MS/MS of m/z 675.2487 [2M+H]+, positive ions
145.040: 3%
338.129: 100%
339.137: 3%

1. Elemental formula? C14H19N5O3S
2. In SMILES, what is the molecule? CN(C)S(=O)(=O)N1CCN(C(=O)c2ccc3[nH]cnc3c2)CC1
3. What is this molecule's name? 4-(1H-1,3-benzodiazole-5-carbonyl)-N,N-dimethylpiperazine-1-sulfonamide
4. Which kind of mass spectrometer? Bruker timsTOF Pro 2
5. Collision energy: 20 eV
6. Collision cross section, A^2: 247.6
